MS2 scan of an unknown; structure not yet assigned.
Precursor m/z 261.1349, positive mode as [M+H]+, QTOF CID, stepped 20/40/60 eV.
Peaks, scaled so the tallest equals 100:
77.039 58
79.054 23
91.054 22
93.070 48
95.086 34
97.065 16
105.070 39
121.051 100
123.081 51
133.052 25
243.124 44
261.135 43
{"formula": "C13H16N4O2", "smiles": "N#Cc1cnc(NC2CC(O)C23CCOCC3)cn1"}
